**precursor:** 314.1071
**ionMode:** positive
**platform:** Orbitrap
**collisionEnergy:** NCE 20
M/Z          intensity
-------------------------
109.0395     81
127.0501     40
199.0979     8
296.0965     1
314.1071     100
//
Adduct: [M+H]+
Candidate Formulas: C15H15N5OS (+0.3 ppm), C14H17ClFN3O2 (+1.6 ppm), C13H17FN3O3P (+2.1 ppm), C10H19NO10 (-3.4 ppm), C12H13F2N5O3 (+3.8 ppm); 22 CHNOPSFCl formulas within 5 ppm
Formula: C15H15N5OS
Smiles: Cc1csc(Nc2ccc(NC(=O)c3ccn(C)n3)cc2)n1
